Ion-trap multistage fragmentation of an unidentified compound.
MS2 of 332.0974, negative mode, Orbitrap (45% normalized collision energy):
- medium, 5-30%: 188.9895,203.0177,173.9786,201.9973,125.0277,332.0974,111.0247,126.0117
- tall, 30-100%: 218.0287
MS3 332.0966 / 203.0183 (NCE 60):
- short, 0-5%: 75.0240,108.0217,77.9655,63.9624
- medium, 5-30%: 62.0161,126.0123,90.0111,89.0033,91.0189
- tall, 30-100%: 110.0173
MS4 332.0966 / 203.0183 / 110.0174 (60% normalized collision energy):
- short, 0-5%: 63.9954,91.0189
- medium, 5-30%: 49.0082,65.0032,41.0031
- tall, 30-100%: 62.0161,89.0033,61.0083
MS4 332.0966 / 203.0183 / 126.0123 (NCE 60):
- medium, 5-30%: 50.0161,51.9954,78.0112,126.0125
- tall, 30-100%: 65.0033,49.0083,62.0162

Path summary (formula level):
C14H19FNO5S-, minus C6H11NO2 gives C8H8FO3S-, minus C2H5O2S gives C6H3FO-
{"adduct": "[M-H]-", "formula": "C14H20FNO5S", "smiles": "CCOc1ccc(S(=O)(=O)NCC2(O)CCOCC2)cc1F"}
